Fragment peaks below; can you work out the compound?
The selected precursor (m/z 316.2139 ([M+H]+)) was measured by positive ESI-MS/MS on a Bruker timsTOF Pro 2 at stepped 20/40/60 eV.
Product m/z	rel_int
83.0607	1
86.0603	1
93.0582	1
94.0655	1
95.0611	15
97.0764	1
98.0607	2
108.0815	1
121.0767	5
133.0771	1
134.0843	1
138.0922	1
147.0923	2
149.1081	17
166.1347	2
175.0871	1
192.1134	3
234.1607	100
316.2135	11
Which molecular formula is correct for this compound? C17H25N5O. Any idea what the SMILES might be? N1(C(=O)CCCn2ccnc2C)CCCC(c2cc(C)[nH]n2)C1.
